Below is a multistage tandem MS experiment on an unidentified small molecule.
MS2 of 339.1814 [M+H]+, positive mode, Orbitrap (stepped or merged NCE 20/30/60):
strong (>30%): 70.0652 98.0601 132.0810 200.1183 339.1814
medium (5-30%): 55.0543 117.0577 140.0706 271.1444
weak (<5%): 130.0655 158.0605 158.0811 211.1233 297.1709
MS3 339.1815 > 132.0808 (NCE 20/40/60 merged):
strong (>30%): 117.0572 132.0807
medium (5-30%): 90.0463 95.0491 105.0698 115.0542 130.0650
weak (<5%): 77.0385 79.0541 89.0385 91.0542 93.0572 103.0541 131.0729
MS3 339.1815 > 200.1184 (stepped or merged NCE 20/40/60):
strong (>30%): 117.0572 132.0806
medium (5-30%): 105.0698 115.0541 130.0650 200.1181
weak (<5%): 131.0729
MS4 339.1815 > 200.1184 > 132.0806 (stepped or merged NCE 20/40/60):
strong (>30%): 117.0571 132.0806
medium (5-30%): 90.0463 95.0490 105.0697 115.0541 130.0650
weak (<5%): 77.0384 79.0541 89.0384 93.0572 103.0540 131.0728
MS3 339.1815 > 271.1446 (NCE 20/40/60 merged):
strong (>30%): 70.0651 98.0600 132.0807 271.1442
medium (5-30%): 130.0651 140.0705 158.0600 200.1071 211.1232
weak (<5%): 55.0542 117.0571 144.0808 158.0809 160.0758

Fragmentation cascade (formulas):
C19H23N4O2+ -(C10H13N3O2)-> C9H10N+
C19H23N4O2+ -(C7H9NO2)-> C12H14N3+ -(C3H4N2)-> C9H10N+
C19H23N4O2+ -(C3H4N2)-> C16H19N2O2+
formula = C19H22N4O2
smiles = CC(=O)N1CCC(C(=O)N2CC(n3cccn3)Cc3ccccc32)C1
